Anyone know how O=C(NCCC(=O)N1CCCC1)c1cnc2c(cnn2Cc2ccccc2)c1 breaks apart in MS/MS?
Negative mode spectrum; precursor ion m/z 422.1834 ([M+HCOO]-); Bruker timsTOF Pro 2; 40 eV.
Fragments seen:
112.0754 (3, C6H10NO-), 208.0893 (49, C13H10N3-), 224.0930 (4), 233.0769 (5), 251.0941 (100, C14H11N4O-), 252.0838 (3), 306.1168 (3), 376.1832 (3)
Collision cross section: 210.4
